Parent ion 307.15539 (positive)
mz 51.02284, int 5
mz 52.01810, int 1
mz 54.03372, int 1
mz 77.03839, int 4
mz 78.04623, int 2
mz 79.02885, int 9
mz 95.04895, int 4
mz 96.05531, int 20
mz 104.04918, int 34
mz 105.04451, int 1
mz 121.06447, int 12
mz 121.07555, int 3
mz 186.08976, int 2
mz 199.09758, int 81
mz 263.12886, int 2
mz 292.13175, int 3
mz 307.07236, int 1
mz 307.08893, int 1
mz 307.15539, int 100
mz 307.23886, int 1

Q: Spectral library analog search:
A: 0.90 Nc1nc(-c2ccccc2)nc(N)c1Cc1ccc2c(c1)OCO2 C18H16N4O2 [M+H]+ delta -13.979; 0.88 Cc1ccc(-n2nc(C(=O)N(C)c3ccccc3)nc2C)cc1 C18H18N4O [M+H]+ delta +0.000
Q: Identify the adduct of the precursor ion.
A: [M+H]+
Q: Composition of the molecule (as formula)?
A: C18H18N4O
Q: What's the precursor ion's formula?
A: C18H19N4O+
Q: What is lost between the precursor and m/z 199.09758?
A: C7H8O
Q: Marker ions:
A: 121.06447 = methoxybenzyl, 77.03839 = phenyl
Q: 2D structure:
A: COc1ccc(Cc2c(N)nc(-c3ccccc3)nc2N)cc1
Q: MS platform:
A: Orbitrap ID-X, MSn scans merged into one pseudo-MS2
Q: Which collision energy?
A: NCE 20/40/45/60 merged
